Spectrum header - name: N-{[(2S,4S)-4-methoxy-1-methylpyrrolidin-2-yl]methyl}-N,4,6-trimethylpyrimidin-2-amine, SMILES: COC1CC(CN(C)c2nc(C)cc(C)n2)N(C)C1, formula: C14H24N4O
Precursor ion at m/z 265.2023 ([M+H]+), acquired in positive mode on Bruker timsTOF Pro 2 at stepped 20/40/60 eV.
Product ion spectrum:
Ion m/z: 265.2027 128.1075 100.0761 96.0813 94.0655 85.0648 84.0808 82.0649 81.0572 80.0496 79.0544 68.0497
height: 56 100 2 28 8 2 2 4 8 5 2 2
annotation: [C14H25N4O+] [C7H14NO+] [C5H10NO+] [C6H10N+] [C6H8N+] [C5H9O+] [C5H10N+] [C5H8N+] [C5H7N+] [C5H6N+] [C6H7+] [C4H6N+]
Collision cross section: 156.9
